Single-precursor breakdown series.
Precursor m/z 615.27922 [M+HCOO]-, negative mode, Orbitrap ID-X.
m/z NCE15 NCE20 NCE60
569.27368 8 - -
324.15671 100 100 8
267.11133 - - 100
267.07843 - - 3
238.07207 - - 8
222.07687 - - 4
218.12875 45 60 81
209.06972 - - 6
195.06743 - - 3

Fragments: 267.11133 C12H11N8-
Formula: C29H34N10O3
Smiles: CCn1nnc2c(N3CCOCC3)nc(-c3ccc(NC(=O)Nc4ccc(C(=O)N5CCN(C)CC5)cc4)cc3)nc21
